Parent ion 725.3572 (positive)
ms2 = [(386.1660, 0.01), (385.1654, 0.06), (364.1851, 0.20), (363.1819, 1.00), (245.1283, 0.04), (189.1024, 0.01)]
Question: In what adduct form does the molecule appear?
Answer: [2M+H]+
Question: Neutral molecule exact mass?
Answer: 362.1743
Question: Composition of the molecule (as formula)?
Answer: C21H22N4O2
Question: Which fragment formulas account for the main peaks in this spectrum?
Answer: 363.1819 C21H23N4O2+; 245.1283 C14H17N2O2+
Question: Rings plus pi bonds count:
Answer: 13
Question: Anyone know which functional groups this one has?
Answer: amide; lactam; benzene ring; imidazole
Question: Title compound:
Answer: 3-(1H-1,3-benzodiazol-1-yl)-N-[3-methyl-4-(2-oxopyrrolidin-1-yl)phenyl]propanamide
Question: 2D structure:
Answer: Cc1cc(NC(=O)CCn2cnc3ccccc32)ccc1N1CCCC1=O
Question: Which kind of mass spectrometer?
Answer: Bruker timsTOF Pro 2
Question: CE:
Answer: 20/40/60 eV combined
Question: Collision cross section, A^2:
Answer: 250.3
